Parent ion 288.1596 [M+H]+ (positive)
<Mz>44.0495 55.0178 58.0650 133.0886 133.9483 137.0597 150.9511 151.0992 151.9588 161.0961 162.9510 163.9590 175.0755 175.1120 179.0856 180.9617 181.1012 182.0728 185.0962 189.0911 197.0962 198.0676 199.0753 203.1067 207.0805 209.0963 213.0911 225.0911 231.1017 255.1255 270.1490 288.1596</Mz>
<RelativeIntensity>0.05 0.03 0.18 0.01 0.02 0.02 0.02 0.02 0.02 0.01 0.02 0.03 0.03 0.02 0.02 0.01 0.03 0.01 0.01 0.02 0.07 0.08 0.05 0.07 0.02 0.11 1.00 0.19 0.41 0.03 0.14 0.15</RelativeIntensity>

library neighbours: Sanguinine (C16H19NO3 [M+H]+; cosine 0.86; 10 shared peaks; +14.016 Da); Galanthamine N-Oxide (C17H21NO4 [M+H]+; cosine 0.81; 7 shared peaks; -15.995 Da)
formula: C17H21NO3
precursor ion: C17H22NO3+
neutral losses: H2O (water) to 270.1490
class: Galanthamine-type amaryllidaceae alkaloids
name: galanthamine
smiles: COc1ccc2c3c1OC1CC(O)C=CC31CCN(C)C2
reported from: Narcissus confusus, Lycoris sanguinea, Lycoris radiata and others
instrument: Orbitrap ID-X
collision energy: NCE 30
